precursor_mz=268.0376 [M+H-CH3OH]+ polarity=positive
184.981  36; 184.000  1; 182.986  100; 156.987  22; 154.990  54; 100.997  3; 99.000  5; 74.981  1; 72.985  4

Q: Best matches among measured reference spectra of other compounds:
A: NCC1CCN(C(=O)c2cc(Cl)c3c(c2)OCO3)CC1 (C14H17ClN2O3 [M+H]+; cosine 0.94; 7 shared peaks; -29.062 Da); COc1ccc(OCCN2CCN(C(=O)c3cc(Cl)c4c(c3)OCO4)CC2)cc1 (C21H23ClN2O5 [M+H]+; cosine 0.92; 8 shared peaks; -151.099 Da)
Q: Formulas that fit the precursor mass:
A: C13H14ClNO5 (+1.6 ppm), C7H15ClN5O4P (+5.1 ppm), C14H15ClFNOS (+6.2 ppm); 55 CHNOPSFCl formulas within 10 ppm
Q: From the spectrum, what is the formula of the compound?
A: C13H14ClNO5
Q: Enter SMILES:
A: CC(C)(NC(=O)c1cc(Cl)c2c(c1)OCO2)C(=O)OC
Q: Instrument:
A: Bruker timsTOF Pro 2
Q: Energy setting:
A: 40 eV
Q: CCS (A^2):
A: 165.3
